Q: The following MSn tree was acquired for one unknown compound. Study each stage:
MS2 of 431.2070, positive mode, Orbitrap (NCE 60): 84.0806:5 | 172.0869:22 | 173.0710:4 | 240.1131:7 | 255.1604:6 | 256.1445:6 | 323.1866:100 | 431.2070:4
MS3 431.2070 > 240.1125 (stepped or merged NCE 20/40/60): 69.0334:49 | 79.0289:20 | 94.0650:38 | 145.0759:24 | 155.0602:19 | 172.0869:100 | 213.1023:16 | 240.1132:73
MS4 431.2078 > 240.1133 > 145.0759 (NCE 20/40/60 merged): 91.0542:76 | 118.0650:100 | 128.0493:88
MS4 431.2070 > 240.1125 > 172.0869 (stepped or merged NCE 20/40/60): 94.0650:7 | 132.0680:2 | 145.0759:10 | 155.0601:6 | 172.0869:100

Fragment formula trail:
C25H27N4O3+ -(C11H13NO2)-> C14H14N3O+ -(C5H5NO)-> C9H9N2+
C25H27N4O3+ -(C11H13NO2)-> C14H14N3O+ -(C4H4O)-> C10H10N3+
Question: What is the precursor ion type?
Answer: [M+H]+
Question: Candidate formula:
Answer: C25H26N4O3
Question: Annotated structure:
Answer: CC1Oc2ccccc2OC1C(=O)Nc1ccc(-c2ccc(N3CCCCC3)nn2)cc1
